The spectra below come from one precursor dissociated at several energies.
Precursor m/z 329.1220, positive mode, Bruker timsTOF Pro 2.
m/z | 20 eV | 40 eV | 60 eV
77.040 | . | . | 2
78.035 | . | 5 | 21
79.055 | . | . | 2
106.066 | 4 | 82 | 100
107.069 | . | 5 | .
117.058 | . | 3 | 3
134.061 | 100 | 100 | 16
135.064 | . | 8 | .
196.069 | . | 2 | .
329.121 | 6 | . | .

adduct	[M+H]+
fragments	134.061 C8H8NO+
formula	C17H14F2N4O
smiles	O=C(CCc1ccccn1)Nc1cc(-c2cccc(F)c2F)n[nH]1
